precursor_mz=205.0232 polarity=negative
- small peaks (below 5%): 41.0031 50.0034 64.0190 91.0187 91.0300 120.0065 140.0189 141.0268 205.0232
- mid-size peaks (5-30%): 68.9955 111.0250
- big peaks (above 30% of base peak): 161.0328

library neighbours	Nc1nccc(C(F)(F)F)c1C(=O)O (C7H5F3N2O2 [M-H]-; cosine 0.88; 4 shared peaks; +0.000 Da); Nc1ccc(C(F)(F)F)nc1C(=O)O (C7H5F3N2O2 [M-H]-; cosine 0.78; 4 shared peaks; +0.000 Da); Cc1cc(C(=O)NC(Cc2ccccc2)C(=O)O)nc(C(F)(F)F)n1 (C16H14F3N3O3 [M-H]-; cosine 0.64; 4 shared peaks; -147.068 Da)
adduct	[M-H]-
formula	C7H5F3N2O2
precursor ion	C7H4F3N2O2-
fragments	161.0328 C6H4F3N2-; 91.0300 C5H3N2-; 68.9955 CF3-
neutral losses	CO2 (carbon dioxide) to 161.0328
smiles	Cc1cc(C(=O)O)nc(C(F)(F)F)n1
instrument	Orbitrap ID-X, MSn scans merged into one pseudo-MS2
collision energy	stepped or merged NCE 15/20/40/60
